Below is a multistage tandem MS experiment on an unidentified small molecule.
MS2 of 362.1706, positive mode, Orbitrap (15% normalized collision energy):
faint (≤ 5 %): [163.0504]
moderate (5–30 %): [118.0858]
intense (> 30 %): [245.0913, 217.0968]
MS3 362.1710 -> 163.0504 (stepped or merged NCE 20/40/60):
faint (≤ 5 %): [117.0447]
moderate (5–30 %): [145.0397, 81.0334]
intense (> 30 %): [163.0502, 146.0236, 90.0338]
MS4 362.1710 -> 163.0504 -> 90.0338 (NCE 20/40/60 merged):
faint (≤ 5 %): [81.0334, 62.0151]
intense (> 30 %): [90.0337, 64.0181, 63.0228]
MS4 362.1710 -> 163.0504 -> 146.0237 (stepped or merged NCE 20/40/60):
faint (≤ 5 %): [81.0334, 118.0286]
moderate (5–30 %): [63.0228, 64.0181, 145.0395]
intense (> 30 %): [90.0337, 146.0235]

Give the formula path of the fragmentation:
C18H24N3O5+ -(C10H17NO3)-> C8H7N2O2+ -(C2H3NO2)-> C6H4N+
C18H24N3O5+ -(C10H17NO3)-> C8H7N2O2+ -(H3N)-> C8H4NO2+
1. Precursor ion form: [M+H]+
2. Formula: C18H23N3O5
3. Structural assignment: CC(C)C(NC(=O)C(C(C)C)n1c(=O)[nH]c2ccccc2c1=O)C(=O)O
